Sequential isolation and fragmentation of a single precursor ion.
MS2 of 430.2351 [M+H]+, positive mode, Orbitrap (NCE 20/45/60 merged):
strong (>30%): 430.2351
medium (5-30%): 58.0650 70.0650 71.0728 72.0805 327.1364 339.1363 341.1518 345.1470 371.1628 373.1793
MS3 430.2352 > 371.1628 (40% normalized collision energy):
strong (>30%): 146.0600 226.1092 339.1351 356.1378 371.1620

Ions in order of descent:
C24H28N7O+ -(C3H9N)-> C21H19N6O+
Which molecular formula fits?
C24H27N7O
Proposed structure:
COc1cc(N2CCN(C)CC2)ccc1Nc1nccc(-c2cn(C)c3cnccc23)n1
